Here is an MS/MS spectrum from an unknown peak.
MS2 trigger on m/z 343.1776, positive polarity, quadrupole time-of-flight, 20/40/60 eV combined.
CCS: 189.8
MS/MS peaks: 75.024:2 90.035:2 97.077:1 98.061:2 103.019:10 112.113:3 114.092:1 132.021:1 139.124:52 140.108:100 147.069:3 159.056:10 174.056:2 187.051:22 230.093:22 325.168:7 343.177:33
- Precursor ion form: [M+H]+
- Elemental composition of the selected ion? C18H23N4O3+
- Candidate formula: C18H22N4O3
- Functional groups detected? amide, lactam, benzene ring
- In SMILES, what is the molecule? c1(C(=O)NCCN2CCCCCC2=O)ccc(-c2nc(C)no2)cc1
- Can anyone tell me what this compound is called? 4-(3-methyl-1,2,4-oxadiazol-5-yl)-N-[2-(2-oxoazepan-1-yl)ethyl]benzamide
